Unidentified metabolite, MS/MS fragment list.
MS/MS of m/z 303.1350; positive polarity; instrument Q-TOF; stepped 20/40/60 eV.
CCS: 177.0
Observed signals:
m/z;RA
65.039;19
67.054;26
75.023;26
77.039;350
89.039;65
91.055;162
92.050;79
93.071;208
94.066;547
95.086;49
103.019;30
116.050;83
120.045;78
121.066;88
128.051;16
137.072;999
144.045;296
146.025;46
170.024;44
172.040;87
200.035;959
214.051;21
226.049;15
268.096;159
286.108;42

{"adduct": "[M+H]+", "neutral_mass": "302.1267", "fragments": "200.035 C11H6NO3+, 137.072 C7H9N2O+, 94.066 C6H8N+", "formula": "C16H18N2O4", "groups": "carboxylic acid; amide; benzene ring", "smiles": "NC(=O)c1cccc(NC(=O)C2(C(=O)O)CC3(CCC3)C2)c1"}
